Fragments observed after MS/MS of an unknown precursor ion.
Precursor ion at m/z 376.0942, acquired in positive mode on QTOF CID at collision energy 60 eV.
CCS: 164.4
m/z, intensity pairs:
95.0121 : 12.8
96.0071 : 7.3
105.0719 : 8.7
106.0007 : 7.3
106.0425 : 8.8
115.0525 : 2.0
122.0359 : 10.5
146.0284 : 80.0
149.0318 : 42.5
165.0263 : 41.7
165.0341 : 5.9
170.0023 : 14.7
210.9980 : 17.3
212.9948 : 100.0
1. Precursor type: [M+H]+
2. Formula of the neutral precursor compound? C15H16F3N3O3S
3. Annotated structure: Cn1cc(S(=O)(=O)N2CCOCC2c2ccccc2)c(C(F)(F)F)n1
